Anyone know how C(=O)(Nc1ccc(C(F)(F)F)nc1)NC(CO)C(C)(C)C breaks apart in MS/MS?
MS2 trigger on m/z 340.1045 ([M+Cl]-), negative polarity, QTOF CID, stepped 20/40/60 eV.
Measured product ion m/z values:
#mass,Relative intensity %
161.034,100
304.129,34
142.088,15
141.028,10
340.104,4
Collision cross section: 175.3
